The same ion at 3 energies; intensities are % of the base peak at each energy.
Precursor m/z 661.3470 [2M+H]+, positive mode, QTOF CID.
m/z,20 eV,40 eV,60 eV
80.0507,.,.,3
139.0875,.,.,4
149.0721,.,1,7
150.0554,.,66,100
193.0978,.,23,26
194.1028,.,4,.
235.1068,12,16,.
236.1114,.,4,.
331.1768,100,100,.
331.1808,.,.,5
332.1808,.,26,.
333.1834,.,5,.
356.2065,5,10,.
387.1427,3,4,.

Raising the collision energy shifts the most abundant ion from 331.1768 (C17H23N4O3+) to 150.0554 (C8H8NO2+).
Q: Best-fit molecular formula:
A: C17H22N4O3
Q: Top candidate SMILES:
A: COc1nc(C)ccc1C(=O)N1CCOCC1c1c(C)n[nH]c1C
